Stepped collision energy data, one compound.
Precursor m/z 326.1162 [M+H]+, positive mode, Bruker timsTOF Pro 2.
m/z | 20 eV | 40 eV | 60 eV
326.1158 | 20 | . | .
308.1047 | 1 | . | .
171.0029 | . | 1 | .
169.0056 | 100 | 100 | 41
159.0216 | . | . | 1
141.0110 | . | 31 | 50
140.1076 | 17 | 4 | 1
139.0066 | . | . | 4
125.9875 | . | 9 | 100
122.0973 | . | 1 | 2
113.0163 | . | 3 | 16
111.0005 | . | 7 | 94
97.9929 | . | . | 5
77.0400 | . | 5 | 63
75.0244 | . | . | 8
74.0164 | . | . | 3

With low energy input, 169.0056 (C8H6ClO2+) is the prominent product ion; with high energy input, 125.9875 (C6H3ClO+) is.
{"formula": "C16H20ClNO4", "smiles": "COc1cc(C(=O)N2CCCCC2CCC(=O)O)ccc1Cl"}
